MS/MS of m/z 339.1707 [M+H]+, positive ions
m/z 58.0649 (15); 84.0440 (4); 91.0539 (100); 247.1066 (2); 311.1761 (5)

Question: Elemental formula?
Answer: C20H22N2O3
Question: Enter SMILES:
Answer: CCOc1ccc(N2C(=O)CC(N(C)Cc3ccccc3)C2=O)cc1
Question: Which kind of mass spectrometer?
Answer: Orbitrap ID-X
Question: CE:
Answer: NCE 30
